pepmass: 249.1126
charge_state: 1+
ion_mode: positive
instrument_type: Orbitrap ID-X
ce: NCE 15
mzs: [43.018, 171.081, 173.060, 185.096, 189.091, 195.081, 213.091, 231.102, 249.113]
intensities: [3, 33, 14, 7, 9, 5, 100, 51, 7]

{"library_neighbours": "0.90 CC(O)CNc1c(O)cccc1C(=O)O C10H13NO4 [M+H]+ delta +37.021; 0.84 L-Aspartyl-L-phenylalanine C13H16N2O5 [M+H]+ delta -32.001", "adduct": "[M+H]+", "neutral_mass": "248.1049", "formula": "C14H16O4", "fragments": "231.102 C14H15O3+, 213.091 C14H13O2+, 171.081 C12H11O+", "class": "Organoheterocyclic compounds > Benzopyrans > 2-benzopyrans", "smiles": "C(CC(C)=O)CC1Cc2cccc(O)c2C(=O)O1", "name": "3-(4-Oxopentyl)-8-hydroxy-3,4-dihydro-1H-2-benzopyran-1-one", "main_genus": "Penicillium"}
